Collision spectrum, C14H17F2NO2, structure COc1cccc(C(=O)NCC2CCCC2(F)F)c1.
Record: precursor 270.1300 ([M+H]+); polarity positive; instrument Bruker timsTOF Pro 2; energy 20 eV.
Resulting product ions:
mz,intensity
121.0656,7
135.0447,100
152.0711,5
164.0717,11
250.1245,42
270.1305,26
Collision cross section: 159.1
